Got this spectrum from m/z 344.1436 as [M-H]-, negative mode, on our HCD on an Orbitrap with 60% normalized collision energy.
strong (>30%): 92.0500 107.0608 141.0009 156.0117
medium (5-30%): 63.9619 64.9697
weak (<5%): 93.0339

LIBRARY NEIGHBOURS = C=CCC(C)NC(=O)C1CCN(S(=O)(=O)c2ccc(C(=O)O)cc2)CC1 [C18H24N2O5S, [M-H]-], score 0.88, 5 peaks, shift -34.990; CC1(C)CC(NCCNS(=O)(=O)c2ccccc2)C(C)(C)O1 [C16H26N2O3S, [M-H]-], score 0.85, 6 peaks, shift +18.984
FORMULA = C18H23N3O2S
SMILES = Cc1cc(N2CCC(CNS(=O)(=O)c3ccccc3)CC2)ccn1
